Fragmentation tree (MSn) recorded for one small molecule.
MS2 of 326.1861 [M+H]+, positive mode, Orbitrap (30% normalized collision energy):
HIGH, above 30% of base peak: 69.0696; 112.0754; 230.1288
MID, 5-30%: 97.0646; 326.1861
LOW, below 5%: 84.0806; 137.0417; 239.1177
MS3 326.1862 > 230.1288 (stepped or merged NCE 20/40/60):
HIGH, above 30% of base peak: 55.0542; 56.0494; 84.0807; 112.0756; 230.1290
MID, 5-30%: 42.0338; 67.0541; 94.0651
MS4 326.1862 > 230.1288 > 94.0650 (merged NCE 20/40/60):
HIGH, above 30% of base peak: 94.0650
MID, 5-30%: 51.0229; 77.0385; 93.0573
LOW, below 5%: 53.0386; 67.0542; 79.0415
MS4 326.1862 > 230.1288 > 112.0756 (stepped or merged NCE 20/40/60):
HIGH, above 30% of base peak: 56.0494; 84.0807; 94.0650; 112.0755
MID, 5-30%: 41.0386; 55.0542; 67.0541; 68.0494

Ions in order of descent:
C19H24N3O2+ -(C6H8O)-> C13H16N3O+ -(C7H8N2O)-> C6H8N+
C19H24N3O2+ -(C6H8O)-> C13H16N3O+ -(C7H6N2)-> C6H10NO+
{"formula": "C19H23N3O2", "name": "1-CYCLOPENTANECARBONYL-4-(5-PHENYL-1,2,4-OXADIAZOL-3-YL)PIPERIDINE", "smiles": "O=C(C1CCCC1)N1CCC(c2noc(-c3ccccc3)n2)CC1"}
